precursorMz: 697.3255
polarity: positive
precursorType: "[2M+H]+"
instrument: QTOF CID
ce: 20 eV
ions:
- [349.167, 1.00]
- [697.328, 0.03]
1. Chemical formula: C20H20N4O2
2. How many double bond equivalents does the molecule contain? 13
